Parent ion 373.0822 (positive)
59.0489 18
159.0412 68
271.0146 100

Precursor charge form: [M+H]+. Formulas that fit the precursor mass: C16H15F3N2O3S (-1.7 ppm), C12H22FN2O4PS2 (+1.8 ppm), C12H21ClN2O7S (-2.4 ppm), C17H19F2O3PS (-3.1 ppm); 84 CHNOPSFCl formulas within 5 ppm. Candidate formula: C16H15F3N2O3S. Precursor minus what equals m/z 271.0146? C5H10O2. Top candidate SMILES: CCC(C(=O)Nc1nc(-c2c(F)cc(F)cc2F)c(C)s1)C(=O)OC. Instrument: Orbitrap ID-X. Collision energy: 60% (normalized).
